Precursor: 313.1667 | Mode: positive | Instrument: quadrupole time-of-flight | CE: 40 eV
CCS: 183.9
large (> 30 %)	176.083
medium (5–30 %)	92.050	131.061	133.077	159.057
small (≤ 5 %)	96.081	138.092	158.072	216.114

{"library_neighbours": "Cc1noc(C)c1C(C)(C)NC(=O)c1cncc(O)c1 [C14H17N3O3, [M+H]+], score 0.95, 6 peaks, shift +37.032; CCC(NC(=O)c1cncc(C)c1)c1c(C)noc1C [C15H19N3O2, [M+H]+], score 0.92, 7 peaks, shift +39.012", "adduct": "[M+H]+", "formula": "C17H20N4O2", "fragments": "176.083 C9H10N3O+, 159.057 C9H7N2O+, 133.077 C8H9N2+, 131.061 C8H7N2+, 96.081 C6H10N+, 92.050 C6H6N+", "smiles": "Cc1noc(C)c1C(C)(C)NC(=O)c1ccc2c(c1)ncn2C"}
